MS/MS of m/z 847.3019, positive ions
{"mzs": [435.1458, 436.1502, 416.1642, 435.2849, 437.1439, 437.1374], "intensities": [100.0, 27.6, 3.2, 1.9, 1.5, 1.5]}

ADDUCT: [2M+Na]+
NEUTRAL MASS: 412.1554
FORMULA: C23H25ClN2O3
INSTRUMENT: Bruker timsTOF Pro 2
COLLISION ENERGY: 40 eV
CCS: 288.2
